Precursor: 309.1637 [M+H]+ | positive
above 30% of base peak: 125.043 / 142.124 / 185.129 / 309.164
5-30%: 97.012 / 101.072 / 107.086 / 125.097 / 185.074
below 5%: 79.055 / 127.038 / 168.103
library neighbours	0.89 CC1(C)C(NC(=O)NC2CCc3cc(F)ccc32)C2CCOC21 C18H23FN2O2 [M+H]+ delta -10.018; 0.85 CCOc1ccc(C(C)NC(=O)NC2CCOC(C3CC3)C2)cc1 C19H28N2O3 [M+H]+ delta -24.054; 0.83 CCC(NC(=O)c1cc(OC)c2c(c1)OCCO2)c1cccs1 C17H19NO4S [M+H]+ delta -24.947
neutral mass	308.1558
formula	C16H24N2O2S
fragments	185.129 C9H17N2O2+; 142.124 C8H16NO+; 125.097 C8H13O+; 125.043 C7H9S+; 107.086 C8H11+
rdbe	6
smiles	CCC(NC(=O)NC1CCCC2OCCC12)c1cccs1
instrument	Bruker timsTOF Pro 2
collision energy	20 eV
ccs	172.4
